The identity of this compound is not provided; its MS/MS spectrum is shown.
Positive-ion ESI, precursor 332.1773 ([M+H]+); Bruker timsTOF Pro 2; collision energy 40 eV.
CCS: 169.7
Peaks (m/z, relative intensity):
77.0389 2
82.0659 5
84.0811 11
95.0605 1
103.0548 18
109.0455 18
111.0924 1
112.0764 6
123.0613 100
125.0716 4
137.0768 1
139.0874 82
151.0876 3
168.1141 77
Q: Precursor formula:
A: C18H23FN3O2+
Q: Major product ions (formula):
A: 123.0613 C8H8F+, 109.0455 C7H6F+, 84.0811 C5H10N+
Q: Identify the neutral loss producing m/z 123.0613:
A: C10H15N3O2
Q: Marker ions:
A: 109.0455 = fluorobenzyl; 84.0811 = tetrahydropyridinium (piperidine type); 77.0389 = phenyl
Q: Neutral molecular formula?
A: C18H22FN3O2
Q: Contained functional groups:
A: amide; benzene ring; piperidine; aryl fluoride
Q: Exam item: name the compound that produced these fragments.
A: 3-(3-fluorophenyl)-1-[3-(3-methyl-1,2,4-oxadiazol-5-yl)piperidin-1-yl]butan-1-one
Q: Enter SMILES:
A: Cc1noc(C2CCCN(C(=O)CC(C)c3cccc(F)c3)C2)n1
